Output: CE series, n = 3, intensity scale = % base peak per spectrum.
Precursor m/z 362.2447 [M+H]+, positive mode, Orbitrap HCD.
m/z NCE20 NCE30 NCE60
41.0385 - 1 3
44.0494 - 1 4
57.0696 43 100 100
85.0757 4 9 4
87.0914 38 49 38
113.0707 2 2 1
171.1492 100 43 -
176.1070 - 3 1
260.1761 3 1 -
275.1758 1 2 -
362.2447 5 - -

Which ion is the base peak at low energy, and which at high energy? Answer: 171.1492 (C9H19N2O+) and 57.0696 (C4H9+), respectively.
1. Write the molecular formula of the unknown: C20H31N3O3
2. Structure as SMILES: COc1cccc(CCCNC(=O)N2CCN(C(=O)C(C)(C)C)CC2)c1
